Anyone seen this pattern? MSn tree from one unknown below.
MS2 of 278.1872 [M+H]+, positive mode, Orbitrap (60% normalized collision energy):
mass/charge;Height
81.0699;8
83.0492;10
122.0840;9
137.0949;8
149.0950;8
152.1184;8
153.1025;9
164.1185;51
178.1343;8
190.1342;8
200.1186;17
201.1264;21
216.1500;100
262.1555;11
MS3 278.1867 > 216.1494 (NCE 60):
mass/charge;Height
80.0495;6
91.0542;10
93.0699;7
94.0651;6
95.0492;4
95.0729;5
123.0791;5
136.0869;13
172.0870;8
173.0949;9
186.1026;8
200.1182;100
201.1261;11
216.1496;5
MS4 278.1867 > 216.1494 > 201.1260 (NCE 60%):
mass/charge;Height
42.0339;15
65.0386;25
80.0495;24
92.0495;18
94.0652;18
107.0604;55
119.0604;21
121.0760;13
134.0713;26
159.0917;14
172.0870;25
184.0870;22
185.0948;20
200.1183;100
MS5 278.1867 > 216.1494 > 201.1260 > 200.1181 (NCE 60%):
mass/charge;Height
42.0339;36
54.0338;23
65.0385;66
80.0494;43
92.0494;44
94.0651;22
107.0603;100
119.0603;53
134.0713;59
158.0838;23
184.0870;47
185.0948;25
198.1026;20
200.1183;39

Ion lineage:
C15H24N3O2+ -(C2H6O2)-> C13H18N3+ -(CH3)-> C12H15N3+ -(H)-> C12H14N3+
Formula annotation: C15H23N3O2
Any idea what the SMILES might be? Cc1cc(C(C)C)nc(N2CCC(CC(=O)O)CC2)n1
